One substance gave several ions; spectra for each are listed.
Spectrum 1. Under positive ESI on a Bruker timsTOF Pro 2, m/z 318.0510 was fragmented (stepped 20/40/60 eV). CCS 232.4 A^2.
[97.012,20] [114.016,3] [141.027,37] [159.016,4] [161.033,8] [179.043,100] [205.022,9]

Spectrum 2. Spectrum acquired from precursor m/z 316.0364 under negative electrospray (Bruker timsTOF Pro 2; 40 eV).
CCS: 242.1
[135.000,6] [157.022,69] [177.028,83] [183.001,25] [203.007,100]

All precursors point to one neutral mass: 317.0437 from 318.0510 as [M+H]+, 317.0437 from 316.0364 as [M-H]-.
Write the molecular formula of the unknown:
C12H10F3N3O2S
Give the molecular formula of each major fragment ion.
from the [M+H]+ precursor, 205.022 C7H4F3N2O2+, 179.043 C6H6F3N2O+, 161.033 C6H4F3N2+, 159.016 C6H2F3N2+
Compound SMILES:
O=C(NCc1ccsc1)Nc1cc(C(F)(F)F)c[nH]c1=O
